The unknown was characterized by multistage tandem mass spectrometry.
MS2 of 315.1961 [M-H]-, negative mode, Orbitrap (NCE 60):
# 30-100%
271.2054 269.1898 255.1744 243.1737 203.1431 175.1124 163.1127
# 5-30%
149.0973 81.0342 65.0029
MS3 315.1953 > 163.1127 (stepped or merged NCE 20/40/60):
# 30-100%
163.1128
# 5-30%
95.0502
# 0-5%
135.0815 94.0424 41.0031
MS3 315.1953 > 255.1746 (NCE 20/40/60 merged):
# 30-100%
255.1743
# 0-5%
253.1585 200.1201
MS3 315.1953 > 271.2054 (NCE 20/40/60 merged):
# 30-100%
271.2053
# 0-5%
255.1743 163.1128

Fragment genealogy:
C20H27O3- -(C9H12O2)-> C11H15O-
C20H27O3- -(C2H4O2)-> C18H23O-
C20H27O3- -(CO2)-> C19H27O-
1. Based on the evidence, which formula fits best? C20H28O3
2. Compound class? Lipids and lipid-like molecules > Prenol lipids > Diterpenoids
3. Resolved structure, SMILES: C=CC1(C)CC2CCC3C(C)(C(=O)O)CCCC3(C)C2=CC1=O
